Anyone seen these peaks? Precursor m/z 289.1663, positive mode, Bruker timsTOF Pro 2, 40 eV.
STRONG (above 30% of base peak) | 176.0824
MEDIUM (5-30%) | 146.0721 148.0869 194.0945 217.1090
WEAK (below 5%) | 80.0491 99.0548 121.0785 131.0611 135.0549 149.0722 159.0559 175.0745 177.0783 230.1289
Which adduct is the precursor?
[M+H]+
Enter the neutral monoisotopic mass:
288.1586
Identify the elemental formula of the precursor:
C15H21N4O2+
Peak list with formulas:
217.1090 C11H13N4O+, 176.0824 C9H10N3O+, 148.0869 C8H10N3+
Annotation, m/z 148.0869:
C8H10N3+
Name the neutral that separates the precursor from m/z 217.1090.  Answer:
C4H8O
Empirical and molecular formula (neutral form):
C15H20N4O2
double_bond_equivalents:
8
Groups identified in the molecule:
amide, lactam, aniline nitrogen, pyridine, piperazine
Structure, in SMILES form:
N1CCN(c2ccnc(C(=O)N(C)CC(=C)C)c2)CC1=O
